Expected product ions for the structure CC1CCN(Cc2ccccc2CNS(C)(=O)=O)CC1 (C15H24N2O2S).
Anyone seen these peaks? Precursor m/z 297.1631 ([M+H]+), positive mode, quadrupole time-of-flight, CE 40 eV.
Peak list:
mz,intensity
118.0655,999
91.0543,114
105.0702,106
120.0804,63
100.1123,53
202.1595,23
198.0588,22
98.0967,21
